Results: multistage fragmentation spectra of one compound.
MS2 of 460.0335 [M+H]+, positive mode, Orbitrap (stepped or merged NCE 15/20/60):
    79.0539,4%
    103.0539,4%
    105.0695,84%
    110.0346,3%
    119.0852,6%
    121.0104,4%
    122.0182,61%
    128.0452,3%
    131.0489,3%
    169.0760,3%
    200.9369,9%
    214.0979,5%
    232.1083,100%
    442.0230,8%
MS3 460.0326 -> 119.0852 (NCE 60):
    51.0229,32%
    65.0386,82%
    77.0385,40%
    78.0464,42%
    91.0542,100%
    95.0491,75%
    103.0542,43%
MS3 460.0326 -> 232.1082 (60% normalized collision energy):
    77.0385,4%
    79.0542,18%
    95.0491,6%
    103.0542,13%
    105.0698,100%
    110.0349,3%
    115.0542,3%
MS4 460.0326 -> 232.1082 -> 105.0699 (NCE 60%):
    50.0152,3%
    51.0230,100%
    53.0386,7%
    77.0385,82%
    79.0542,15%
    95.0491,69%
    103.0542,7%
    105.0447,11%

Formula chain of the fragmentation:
C20H19BrN3O3S+ -(C8H5BrOS)-> C12H14N3O2+ -(C4H5N3O2)-> C8H9+
Formula	C20H18BrN3O3S
Smiles	c1(C(=O)O)nn(CCc2ccccc2)cc1NC(=O)CSc1ccc(Br)cc1
